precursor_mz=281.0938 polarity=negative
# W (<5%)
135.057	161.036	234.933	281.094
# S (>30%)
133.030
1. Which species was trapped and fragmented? [M-H]-
2. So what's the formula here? C16H14N2O3
3. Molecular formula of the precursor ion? C16H13N2O3-
4. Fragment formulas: 133.030 C8H5O2-
5. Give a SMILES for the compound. O1CC(C(=O)Nc2cccc(C(N)=O)c2)c2ccccc21
6. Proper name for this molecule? N-(3-carbamoylphenyl)-2,3-dihydro-1-benzofuran-3-carboxamide
7. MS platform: Orbitrap ID-X
8. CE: NCE 20%
